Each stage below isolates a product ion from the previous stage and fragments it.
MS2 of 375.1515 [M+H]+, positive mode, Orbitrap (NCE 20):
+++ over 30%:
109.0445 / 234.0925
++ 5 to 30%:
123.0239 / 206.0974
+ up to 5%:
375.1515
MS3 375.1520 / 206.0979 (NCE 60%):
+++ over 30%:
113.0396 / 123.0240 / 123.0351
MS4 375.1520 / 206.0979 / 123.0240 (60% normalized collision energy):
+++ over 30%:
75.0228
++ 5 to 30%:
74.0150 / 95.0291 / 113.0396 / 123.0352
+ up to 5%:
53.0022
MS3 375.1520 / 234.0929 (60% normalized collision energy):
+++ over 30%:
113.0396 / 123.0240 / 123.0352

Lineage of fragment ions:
C20H21F2N2O3+, minus C8H8FNO2 gives C12H13FNO+, minus C5H9N gives C7H4FO+
C20H21F2N2O3+, minus C7H8FNO gives C13H13FNO2+
1. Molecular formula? C20H20F2N2O3
2. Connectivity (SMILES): O=C(NOCc1ccc(F)cc1)C1CCCN(C(=O)c2ccc(F)cc2)C1
